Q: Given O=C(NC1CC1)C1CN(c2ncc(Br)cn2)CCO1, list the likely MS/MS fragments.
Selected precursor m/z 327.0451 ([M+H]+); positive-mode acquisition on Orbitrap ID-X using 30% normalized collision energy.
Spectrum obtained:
Intense: m/z 241.9924 [C8H9BrN3O+]
Moderate: m/z 58.0651 [C3H8N+],213.9976 [C7H9BrN3+],327.0450 [C12H16BrN4O2+]
Faint: m/z 199.9818 [C6H7BrN3+],223.9821 [C8H7BrN3+]
